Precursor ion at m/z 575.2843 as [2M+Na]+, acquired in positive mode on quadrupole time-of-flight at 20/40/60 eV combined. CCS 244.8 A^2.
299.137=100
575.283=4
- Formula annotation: C15H20N2O3
- Which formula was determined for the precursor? C30H40N4NaO6+
